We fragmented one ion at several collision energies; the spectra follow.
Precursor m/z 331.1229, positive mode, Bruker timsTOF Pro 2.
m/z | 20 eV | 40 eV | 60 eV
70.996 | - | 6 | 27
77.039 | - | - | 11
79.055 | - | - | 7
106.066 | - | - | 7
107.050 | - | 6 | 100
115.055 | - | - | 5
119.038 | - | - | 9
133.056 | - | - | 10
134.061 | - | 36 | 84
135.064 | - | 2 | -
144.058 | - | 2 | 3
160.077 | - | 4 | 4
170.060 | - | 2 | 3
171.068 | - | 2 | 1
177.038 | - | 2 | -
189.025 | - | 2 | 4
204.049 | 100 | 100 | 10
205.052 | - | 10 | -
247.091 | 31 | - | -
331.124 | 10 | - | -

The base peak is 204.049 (C11H10NOS+) when the collision energy is low and 107.050 (C7H7O+) when it is high.
Adduct	[M+H]+
Fragments	247.091 C13H15N2OS+, 204.049 C11H10NOS+, 107.050 C7H7O+, 77.039 C6H5+
Formula	C16H18N4O2S
Smiles	COc1ccccc1-c1nc(CN(C)Cc2noc(C)n2)cs1
Name	{[2-(2-methoxyphenyl)-1,3-thiazol-4-yl]methyl}(methyl)[(5-methyl-1,2,4-oxadiazol-3-yl)methyl]amine
